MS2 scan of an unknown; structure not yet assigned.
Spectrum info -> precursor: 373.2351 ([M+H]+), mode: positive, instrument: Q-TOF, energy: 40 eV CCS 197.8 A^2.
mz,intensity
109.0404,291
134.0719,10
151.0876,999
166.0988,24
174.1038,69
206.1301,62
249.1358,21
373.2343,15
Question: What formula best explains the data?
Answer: C19H28N6O2
Question: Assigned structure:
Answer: CCCn1ncc(C(=O)NCC2CC(OC)CN2c2cc(C)ncn2)c1C
